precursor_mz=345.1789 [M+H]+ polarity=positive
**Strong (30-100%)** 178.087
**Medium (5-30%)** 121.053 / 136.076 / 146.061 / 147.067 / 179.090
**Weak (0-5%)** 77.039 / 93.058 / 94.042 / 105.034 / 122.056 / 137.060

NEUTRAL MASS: 344.1712
CANDIDATE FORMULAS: C9H26Cl2N10 (-0.8 ppm), C17H23F3N2O2 (+1.3 ppm), C14H25ClN6O2 (-3.3 ppm); 51 CHNOPSFCl formulas within 10 ppm
FORMULA: C17H23F3N2O2
GROUPS: amide, methoxy, secondary amine, benzene ring, trifluoromethyl
SMILES: COc1ccc(CNC2CCCC(C(F)(F)F)C2)cc1NC(C)=O
INSTRUMENT: Bruker timsTOF Pro 2
COLLISION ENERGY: stepped 20/40/60 eV
CCS: 182.1
